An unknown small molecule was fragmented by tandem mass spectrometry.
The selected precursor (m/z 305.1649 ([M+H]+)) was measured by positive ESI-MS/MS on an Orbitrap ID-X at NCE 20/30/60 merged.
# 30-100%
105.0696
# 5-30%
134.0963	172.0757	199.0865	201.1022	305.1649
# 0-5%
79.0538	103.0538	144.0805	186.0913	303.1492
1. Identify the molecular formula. C20H20N2O
2. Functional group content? tertiary amine; benzene ring; pyridine
3. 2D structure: Cc1ccc(CN2CCc3[nH]c4ccccc4c(=O)c3C2)cc1
